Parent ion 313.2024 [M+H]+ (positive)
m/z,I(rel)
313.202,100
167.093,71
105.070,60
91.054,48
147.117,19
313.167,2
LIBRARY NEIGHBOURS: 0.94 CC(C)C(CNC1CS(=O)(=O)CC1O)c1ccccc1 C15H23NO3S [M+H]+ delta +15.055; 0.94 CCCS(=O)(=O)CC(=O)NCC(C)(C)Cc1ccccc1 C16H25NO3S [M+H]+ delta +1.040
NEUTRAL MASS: 312.1950
CANDIDATE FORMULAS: C18H24N4O (+0.4 ppm), C10H28N6O3S (+2.4 ppm), C17H28O5 (+4.6 ppm), C16H29N2O2P (-4.9 ppm); 10 CHNOPSFCl formulas within 5 ppm
FORMULA: C18H24N4O
SMILES: CC(C)CC(NC(=O)C1CCn2ncnc2C1)c1ccccc1
INSTRUMENT: Orbitrap ID-X
COLLISION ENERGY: NCE 20%
